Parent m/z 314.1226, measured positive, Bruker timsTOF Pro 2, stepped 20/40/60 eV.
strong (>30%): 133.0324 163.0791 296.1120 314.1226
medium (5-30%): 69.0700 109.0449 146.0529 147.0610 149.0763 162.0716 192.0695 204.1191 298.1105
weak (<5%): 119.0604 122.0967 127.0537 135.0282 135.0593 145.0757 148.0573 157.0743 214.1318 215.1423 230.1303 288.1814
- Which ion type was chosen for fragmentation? [M+H]+
- What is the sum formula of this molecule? C15H20FNO3S
- Formula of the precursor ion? C15H21FNO3S+
- What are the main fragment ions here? 296.1120 C15H19FNO2S+; 162.0716 C10H9FN+; 146.0529 C10H7F+; 133.0324 C5H9O2S+; 109.0449 C7H6F+
- In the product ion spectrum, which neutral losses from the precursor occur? H2O (water) to 296.1120
- Which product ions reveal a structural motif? 109.0449 = fluorobenzyl
- SMILES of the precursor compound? O=S1(=O)CCC(CN2CC(O)CC2c2ccc(F)cc2)C1
